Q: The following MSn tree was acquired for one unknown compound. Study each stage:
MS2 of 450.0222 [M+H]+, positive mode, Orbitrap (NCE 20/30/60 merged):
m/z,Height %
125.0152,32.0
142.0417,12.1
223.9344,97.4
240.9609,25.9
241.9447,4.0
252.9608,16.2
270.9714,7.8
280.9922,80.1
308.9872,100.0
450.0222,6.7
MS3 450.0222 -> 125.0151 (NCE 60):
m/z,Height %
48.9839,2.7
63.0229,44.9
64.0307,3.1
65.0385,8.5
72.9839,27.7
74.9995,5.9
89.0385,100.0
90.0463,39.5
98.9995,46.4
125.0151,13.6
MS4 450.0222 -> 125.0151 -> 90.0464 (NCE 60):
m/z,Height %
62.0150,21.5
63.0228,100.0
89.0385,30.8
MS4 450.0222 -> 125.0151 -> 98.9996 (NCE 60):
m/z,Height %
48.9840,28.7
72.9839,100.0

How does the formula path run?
C19H18BrClN3O3+ -(C12H12BrN3O3)-> C7H6Cl+ -(Cl)-> C7H6+
C19H18BrClN3O3+ -(C12H12BrN3O3)-> C7H6Cl+ -(C2H2)-> C5H4Cl+
1. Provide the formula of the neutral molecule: C19H17BrClN3O3
2. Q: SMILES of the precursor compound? O=C(CCCn1c(=O)[nH]c2ccc(Br)cc2c1=O)NCc1cccc(Cl)c1
